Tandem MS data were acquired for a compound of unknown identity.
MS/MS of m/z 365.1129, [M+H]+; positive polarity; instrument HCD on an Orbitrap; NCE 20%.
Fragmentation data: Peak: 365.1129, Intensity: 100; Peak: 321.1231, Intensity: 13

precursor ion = C20H17N2O5+
neutral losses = CO2 (carbon dioxide) to 321.1231
formula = C20H16N2O5
name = 10-Hydroxycamptothecin
smiles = CCC1(O)C(=O)OCc2c1cc1n(c2=O)Cc2cc3cc(O)ccc3nc2-1
